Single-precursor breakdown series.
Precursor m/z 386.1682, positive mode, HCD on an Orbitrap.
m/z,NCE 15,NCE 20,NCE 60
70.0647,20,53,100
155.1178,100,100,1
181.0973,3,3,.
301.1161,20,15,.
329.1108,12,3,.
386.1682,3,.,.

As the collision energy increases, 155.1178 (C8H15N2O+) gives way to 70.0647 (C4H8N+) as the dominant ion.
Adduct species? [M+H]+. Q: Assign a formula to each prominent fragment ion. 329.1108 C15H16F3N2O3+; 301.1161 C14H16F3N2O2+; 155.1178 C8H15N2O+; 70.0647 C4H8N+. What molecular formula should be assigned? C18H22F3N3O3. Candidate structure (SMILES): O=C(NC1CC1)C1CCCN1C(=O)NCCc1ccc(OC(F)(F)F)cc1.
